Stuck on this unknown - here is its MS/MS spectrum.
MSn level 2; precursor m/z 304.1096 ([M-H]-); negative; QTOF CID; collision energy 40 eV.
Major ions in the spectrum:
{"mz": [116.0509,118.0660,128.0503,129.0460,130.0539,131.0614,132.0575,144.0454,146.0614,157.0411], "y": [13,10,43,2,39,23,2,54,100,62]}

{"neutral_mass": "305.1164", "precursor_ion": "C18H14N3O2-", "fragments": "157.0411 C9H5N2O-, 146.0614 C9H8NO-, 144.0454 C9H6NO-", "formula": "C18H15N3O2", "rdbe": "13", "groups": "amide; lactam; benzene ring; indole", "smiles": "O=C1CC(C(=O)Nc2ccc3[nH]ccc3c2)c2ccccc2N1", "name": "N-(1H-indol-5-yl)-2-oxo-1,2,3,4-tetrahydroquinoline-4-carboxamide"}
